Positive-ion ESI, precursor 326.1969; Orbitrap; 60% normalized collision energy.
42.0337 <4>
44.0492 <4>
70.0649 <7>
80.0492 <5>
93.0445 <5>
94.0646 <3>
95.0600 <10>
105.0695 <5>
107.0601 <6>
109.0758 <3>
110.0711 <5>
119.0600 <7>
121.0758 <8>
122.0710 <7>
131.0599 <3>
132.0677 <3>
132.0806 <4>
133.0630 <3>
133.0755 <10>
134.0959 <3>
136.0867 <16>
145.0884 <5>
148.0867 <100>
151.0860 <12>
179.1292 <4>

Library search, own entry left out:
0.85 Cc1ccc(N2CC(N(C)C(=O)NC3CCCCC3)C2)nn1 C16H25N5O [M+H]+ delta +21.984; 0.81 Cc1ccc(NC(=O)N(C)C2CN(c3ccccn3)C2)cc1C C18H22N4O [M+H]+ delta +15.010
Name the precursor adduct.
[M+H]+
Formulas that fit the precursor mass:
C18H31NS2 (-0.5 ppm), C18H23N5O (-2.0 ppm), C17H27NO5 (+2.2 ppm), C15H29F2NO2S (+2.8 ppm); 10 CHNOPSFCl formulas within 5 ppm
Chemical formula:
C18H23N5O
Determine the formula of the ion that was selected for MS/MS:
C18H24N5O+
Can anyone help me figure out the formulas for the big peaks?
148.0867 C8H10N3+; 136.0867 C7H10N3+; 95.0600 C5H7N2+
What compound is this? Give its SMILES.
Cc1cc(C)cc(NC(=O)N(C)C2CN(c3ccc(C)nn3)C2)c1
